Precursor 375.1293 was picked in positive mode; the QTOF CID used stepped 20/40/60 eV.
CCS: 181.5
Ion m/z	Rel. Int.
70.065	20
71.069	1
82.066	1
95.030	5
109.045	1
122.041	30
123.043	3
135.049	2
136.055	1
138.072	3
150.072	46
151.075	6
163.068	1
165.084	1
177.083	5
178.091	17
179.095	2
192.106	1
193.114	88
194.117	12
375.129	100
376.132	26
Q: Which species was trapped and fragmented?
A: [M+H]+
Q: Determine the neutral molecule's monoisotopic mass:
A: 374.1213
Q: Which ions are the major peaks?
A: 193.114 C11H14FN2+; 177.083 C10H10FN2+; 150.072 C9H9FN+; 122.041 C7H5FN+; 95.030 C6H4F+; 70.065 C4H8N+
Q: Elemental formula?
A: C18H19FN4O2S
Q: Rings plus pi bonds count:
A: 11
Q: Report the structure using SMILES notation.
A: c1cc(F)ccc1N1CCN(CC2=Nc3ccccc3S(=O)(=O)N2)CC1
Q: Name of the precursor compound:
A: 3-{[4-(4-fluorophenyl)piperazin-1-yl]methyl}-2H-1lambda6,2,4-benzothiadiazine-1,1-dione
